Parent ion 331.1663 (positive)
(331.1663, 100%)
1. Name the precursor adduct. [M+H]+
2. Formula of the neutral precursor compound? C19H18N6
3. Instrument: Orbitrap ID-X
4. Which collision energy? NCE 20%
